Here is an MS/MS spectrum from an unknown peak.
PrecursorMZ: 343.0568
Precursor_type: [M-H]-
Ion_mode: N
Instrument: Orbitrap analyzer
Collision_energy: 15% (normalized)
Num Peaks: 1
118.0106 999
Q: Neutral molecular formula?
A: C14H14F2N2O4S
Q: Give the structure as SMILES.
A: O=S(=O)(NCc1cc(C(F)F)on1)c1ccc2c(c1)CCCO2
